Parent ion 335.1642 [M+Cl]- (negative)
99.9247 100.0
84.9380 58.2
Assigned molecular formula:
C17H24N4O
Instrument:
Orbitrap ID-X
CE:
60% (normalized)
